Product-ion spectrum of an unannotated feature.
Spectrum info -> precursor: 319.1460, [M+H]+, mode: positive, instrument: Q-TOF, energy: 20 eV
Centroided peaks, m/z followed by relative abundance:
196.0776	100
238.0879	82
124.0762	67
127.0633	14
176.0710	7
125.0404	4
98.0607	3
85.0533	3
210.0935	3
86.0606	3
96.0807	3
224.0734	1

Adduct [M+H]+ -> M = 319.1460 - 1.0073 = 318.1387 Da
Of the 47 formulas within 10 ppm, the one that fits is C17H19FN2O3 (+2.4 ppm, RDBE 9).
Taking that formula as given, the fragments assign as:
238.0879 C12H13FNO3+, loss of C5H7N
196.0776 C10H11FNO2+, loss of C7H9NO
176.0710 C10H10NO2+, loss of C7H10FNO
127.0633 C6H9NO2+, loss of C11H11FNO
125.0404 C7H6FO+, loss of C10H14N2O2
124.0762 C7H10NO+, loss of C10H10FNO2
98.0607 C5H8NO+, loss of C12H12FNO2
Correct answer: Cn1cccc1C1COCCN1C(=O)COc1ccccc1F with formula C17H19FN2O3
